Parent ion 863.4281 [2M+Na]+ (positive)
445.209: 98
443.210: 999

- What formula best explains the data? C21H32N4O3S
- MS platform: Bruker timsTOF Pro 2
- Which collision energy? 40 eV
- Collision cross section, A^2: 285.4
